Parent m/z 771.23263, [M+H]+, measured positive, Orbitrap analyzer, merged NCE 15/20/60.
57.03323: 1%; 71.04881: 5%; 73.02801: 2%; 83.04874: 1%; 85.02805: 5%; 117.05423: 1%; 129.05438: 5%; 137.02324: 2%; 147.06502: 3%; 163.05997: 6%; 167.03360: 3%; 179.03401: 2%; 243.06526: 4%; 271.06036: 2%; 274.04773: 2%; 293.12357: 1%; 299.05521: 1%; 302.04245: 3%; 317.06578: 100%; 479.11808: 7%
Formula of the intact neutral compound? C34H42O20
Peak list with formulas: 479.11808 C22H23O12+; 317.06578 C16H13O7+; 243.06526 C14H11O4+; 163.05997 C6H11O5+; 129.05438 C6H9O3+; 85.02805 C4H5O2+; 71.04881 C4H7O+
Unsaturation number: 14
Class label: Flavonoid glycosides
Biosynthetic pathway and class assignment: Shikimates and Phenylpropanoids; Flavonoids; Flavonols
Which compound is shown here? Xanthorhamnin
Q: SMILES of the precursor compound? COc1cc(O)c2c(=O)c(OC3OC(COC4OC(C)C(O)C(OC5OC(C)C(O)C(O)C5O)C4O)C(O)C(O)C3O)c(-c3ccc(O)c(O)c3)oc2c1
What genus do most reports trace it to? Rhamnus
